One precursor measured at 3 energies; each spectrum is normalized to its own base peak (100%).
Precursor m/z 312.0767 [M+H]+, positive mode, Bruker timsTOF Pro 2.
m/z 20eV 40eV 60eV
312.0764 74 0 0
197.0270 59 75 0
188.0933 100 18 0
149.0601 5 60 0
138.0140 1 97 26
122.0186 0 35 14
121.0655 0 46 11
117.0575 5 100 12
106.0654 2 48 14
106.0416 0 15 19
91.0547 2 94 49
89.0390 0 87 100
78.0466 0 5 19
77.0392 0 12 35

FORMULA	C11H13N5O4S
SMILES	COC(=O)Cc1ccc(S(=O)(=O)Nc2nnn(C)n2)cc1
NAME	methyl 2-{4-[(2-methyl-2H-1,2,3,4-tetrazol-5-yl)sulfamoyl]phenyl}acetate
